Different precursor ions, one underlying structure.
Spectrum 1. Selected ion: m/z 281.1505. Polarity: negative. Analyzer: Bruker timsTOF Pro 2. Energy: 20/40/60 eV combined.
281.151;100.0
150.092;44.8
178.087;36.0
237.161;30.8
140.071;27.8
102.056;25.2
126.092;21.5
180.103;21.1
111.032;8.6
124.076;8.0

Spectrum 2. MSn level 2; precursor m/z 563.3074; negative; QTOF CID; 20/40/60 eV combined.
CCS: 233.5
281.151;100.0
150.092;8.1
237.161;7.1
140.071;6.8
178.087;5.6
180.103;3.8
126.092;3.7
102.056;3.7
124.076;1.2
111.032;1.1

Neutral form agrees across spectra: 282.1578 from 281.1505 as [M-H]-, 282.1573 from 563.3074 as [2M-H]-.
- Formula: C14H22N2O4
- Label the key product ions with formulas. from the [2M-H]- precursor, 281.151 C14H21N2O4-, 237.161 C13H21N2O2-, 178.087 C10H12NO2-, 150.092 C9H12NO-, 140.071 C7H10NO2-
- Resolved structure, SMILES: CCN(CC(=O)O)C(=O)C1CC(=O)N(C2CCCC2)C1
